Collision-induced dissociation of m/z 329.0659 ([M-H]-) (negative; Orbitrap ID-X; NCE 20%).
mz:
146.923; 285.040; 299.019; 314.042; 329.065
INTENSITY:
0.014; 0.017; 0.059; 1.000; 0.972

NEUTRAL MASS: 330.0740
FORMULA: C17H14O7
PRECURSOR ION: C17H13O7-
CLASS: Anthracenes / Anthraquinones
GROUPS: ketone, phenol, methoxy, benzene ring
SMILES: COc1c(O)cc2c(c1O)C(=O)c1c(cc(C)c(O)c1OC)C2=O
NAME: Aurantio-obtusin
